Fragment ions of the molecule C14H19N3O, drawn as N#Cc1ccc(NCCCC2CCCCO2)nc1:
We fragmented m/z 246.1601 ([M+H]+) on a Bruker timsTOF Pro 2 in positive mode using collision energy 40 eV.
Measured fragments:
67.055	5
71.050	3
76.019	3
79.055	4
81.071	5
103.030	25
105.045	11
109.101	2
120.056	11
132.056	100
158.072	3
172.089	2
CCS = 160.0
